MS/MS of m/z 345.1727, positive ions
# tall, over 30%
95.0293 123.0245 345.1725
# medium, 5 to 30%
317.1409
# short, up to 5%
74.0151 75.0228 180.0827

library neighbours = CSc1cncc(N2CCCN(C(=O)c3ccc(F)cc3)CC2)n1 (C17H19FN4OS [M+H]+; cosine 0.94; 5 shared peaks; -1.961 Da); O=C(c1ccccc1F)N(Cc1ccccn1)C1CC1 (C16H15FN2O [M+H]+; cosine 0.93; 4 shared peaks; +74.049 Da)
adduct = [M+H]+
candidate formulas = C19H25N2O2P (+0.2 ppm), C18H21FN4O2 (+1.7 ppm), C10H20N10O4 (-4.3 ppm); 54 CHNOPSFCl formulas within 10 ppm
formula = C18H21FN4O2
fragments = 317.1409 C16H18FN4O2+, 123.0245 C7H4FO+, 95.0293 C6H4F+
rdbe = 10
smiles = N1(c2cc(OCC)ncn2)CCCN(C(=O)c2cccc(F)c2)CC1
name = 1-(6-ethoxypyrimidin-4-yl)-4-(3-fluorobenzoyl)-1,4-diazepane
instrument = Bruker timsTOF Pro 2
collision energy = 20/40/60 eV combined
ccs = 176.2
